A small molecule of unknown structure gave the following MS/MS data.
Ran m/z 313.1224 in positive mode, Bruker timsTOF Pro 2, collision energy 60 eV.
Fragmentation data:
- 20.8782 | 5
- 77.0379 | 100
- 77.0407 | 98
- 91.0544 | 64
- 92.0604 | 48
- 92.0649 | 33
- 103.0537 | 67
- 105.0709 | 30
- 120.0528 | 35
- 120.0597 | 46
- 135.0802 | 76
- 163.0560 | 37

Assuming [M+H]+, what neutral mass results? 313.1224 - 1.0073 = 312.1151 Da.
Mass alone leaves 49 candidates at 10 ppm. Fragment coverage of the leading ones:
C12H14F2N6O2 +1.6 ppm, 87%
C15H16N6S -1.9 ppm, 86%
C14H20N2O4S +2.4 ppm, 92%
C12H17FN6OS -5.6 ppm, 94%
Tie-break: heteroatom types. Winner C14H20N2O4S (+2.4 ppm, RDBE 6); runner-up C12H17FN6OS needs more element kinds.
Given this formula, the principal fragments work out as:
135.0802 C9H11O+, loss of C5H10N2O3S
105.0709 C8H9+, loss of C6H12N2O4S
103.0537 C8H7+, loss of C6H14N2O4S
92.0604 C7H8+, loss of C7H13N2O4S
91.0544 C7H7+, loss of C7H14N2O4S; benzyl/tropylium
77.0407 C3H9S+, loss of C11H12N2O4
77.0379 C6H5+, loss of C8H16N2O4S; phenyl
Spectrum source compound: COc1cc(C)cc(CNC(=O)N2CCS(=O)(=O)CC2)c1, C14H20N2O4S.
